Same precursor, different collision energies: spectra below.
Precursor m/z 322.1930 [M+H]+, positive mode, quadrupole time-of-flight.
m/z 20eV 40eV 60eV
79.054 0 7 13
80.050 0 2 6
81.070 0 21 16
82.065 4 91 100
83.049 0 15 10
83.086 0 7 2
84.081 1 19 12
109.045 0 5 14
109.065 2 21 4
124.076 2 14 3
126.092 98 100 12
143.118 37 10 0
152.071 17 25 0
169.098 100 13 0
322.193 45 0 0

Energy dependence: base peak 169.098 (C8H13N2O2+) at low CE -> 82.065 (C5H8N+) at high CE.
Fragments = 169.098 C8H13N2O2+; 152.071 C8H10NO2+; 143.118 C7H15N2O+; 126.092 C7H12NO+; 124.076 C7H10NO+; 109.065 C7H9O+; 109.045 C7H6F+; 84.081 C5H10N+
Formula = C17H24FN3O2
Smiles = NC(=O)CC1CCN(C(=O)NCCCc2cccc(F)c2)CC1
